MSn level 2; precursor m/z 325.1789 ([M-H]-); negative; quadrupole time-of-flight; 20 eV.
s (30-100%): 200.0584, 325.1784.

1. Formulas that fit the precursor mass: C17H22N6O (+2.0 ppm), C11H27ClN6O3 (+8.8 ppm), C18H27FO4 (-9.7 ppm); 33 CHNOPSFCl formulas within 10 ppm
2. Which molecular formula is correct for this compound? C17H22N6O
3. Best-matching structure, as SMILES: O=C(NCc1nnc(-c2ccncc2)[nH]1)N1CC2(CCCCC2)C1
4. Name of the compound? N-{[5-(pyridin-4-yl)-4H-1,2,4-triazol-3-yl]methyl}-2-azaspiro[3.5]nonane-2-carboxamide
